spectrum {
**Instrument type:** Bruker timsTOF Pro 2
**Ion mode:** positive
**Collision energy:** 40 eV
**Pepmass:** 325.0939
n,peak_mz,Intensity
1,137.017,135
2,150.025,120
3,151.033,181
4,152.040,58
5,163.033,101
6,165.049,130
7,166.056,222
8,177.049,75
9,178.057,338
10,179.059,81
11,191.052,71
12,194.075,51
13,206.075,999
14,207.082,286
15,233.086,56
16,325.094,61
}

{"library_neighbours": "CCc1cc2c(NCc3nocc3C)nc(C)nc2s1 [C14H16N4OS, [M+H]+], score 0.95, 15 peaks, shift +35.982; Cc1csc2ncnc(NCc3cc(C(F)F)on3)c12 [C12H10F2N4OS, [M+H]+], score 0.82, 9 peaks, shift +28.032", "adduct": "[M+H]+", "candidate_formulas": "C14H14F2N4OS (+3.0 ppm), C13H16N4O4S (-8.0 ppm), C18H16ClF3 (-8.1 ppm); 72 CHNOPSFCl formulas within 10 ppm", "formula": "C14H14F2N4OS", "fragments": "194.075 C9H12N3S+, 165.049 C8H9N2S+, 151.033 C7H7N2S+", "groups": "thiophene; pyrimidine", "smiles": "CCc1cc2c(NCc3cc(C(F)F)on3)nc(C)nc2s1"}
